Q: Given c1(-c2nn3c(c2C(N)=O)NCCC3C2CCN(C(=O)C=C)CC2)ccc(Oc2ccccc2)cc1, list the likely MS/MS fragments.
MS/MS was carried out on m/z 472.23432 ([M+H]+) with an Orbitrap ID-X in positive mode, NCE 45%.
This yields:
#Peak m/z,height,assignment
55.01767,0.05,C3H3O+
79.05390,0.14,C6H7+
84.04399,0.06,C4H6NO+
95.08516,0.08,C7H11+
107.08511,0.18,C8H11+
112.11159,0.11,C7H14N+
122.09604,0.24,C8H12N+
124.11167,0.24,C8H14N+
166.12251,0.45,C10H16NO+
178.12268,0.15,C11H16NO+
278.09268,0.15,C16H12N3O2+
290.09305,1.00,
290.13022,0.05,
308.10266,0.12,
455.20792,0.16,C27H27N4O3+
